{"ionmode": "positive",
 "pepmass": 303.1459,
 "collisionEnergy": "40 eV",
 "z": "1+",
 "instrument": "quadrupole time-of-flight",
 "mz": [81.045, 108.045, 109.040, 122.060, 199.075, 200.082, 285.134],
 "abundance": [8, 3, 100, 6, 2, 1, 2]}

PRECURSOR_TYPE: [M+H]+
Formulas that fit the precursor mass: C8H24ClN6O2P (-0.2 ppm), C15H18N4O3 (+2.4 ppm), C10H24F2N4S2 (-8.0 ppm); 32 CHNOPSFCl formulas within 10 ppm
Which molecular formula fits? C15H18N4O3
Formula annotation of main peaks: 122.060 C7H8NO+; 109.040 C5H5N2O+; 81.045 C4H5N2+
Substance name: N-{4-[(dimethylcarbamoyl)methoxy]phenyl}-2-methyl-1H-imidazole-4-carboxamide
Tentative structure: Cc1nc(C(=O)Nc2ccc(OCC(=O)N(C)C)cc2)c[nH]1
